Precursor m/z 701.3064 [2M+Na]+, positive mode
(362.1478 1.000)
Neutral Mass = 339.1583
Formula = C19H21N3O3
Fragments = 362.1478 C19H21N3NaO3+
Rdbe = 11
Instrument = Bruker timsTOF Pro 2
Collision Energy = stepped 20/40/60 eV
Ccs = 253.9
